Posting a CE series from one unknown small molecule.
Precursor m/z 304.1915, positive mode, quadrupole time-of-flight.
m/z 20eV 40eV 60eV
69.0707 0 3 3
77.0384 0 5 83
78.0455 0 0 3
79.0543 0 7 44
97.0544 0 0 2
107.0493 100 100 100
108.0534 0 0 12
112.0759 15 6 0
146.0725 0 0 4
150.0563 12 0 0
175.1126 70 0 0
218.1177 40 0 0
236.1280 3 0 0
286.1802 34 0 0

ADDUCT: [M+H]+
FORMULA: C18H25NO3
SMILES: CC(O)(C(=O)NCc1ccc(OC2CCCC2)cc1)C1CC1
NAME: N-{[4-(cyclopentyloxy)phenyl]methyl}-2-cyclopropyl-2-hydroxypropanamide
